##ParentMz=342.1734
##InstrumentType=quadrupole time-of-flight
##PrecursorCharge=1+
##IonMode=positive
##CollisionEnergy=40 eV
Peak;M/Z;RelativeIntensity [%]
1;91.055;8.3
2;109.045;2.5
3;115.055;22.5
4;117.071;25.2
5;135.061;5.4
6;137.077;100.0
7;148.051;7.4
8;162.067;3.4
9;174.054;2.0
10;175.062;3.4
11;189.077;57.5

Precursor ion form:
[M+H]+
Give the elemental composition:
C18H20FN5O
What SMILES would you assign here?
Cc1cc(F)ccc1C(C)NC(=O)c1cn(C)nc1-c1cnn(C)c1
